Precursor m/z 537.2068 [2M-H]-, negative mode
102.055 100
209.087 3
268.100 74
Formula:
C13H16FNO4
Annotated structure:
COc1ccc(CC(=O)NC(C)(C)C(=O)O)cc1F
Name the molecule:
2-[2-(3-fluoro-4-methoxyphenyl)acetamido]-2-methylpropanoic acid
Which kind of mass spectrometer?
Bruker timsTOF Pro 2
CE:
stepped 20/40/60 eV
Collision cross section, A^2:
221.7
